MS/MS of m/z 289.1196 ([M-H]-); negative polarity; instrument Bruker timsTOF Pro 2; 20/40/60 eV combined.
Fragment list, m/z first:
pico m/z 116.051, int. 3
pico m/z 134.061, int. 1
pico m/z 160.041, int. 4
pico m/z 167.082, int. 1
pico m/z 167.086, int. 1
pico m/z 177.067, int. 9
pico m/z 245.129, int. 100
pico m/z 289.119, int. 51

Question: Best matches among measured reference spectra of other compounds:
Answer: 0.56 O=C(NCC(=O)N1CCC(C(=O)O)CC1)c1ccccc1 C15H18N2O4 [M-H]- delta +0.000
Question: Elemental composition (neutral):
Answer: C15H18N2O4
Question: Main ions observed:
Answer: 245.129 C14H17N2O2-, 177.067 C9H9N2O2-, 160.041 C9H6NO2-
Question: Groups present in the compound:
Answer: carboxylic acid; amide; benzene ring; piperidine
Question: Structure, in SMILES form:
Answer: O=C(O)c1ccc(C(=O)NCC(=O)N2CCCCC2)cc1
Question: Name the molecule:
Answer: 4-{[2-oxo-2-(piperidin-1-yl)ethyl]carbamoyl}benzoic acid
